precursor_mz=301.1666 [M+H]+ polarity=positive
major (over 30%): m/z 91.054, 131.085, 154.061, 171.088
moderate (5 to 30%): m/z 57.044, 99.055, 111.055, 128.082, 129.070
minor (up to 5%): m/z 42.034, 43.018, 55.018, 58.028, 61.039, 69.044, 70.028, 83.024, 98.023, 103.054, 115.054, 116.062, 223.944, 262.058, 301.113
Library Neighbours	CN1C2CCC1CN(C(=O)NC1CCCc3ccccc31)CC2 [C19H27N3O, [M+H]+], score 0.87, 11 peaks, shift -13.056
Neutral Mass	300.1586
Formula	C16H20N4O2
Groups	urea; benzene ring
Smiles	Cc1noc(CCNC(=O)NC2CCCc3ccccc32)n1
Instrument	Orbitrap ID-X
Collision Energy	merged NCE 15/20/60
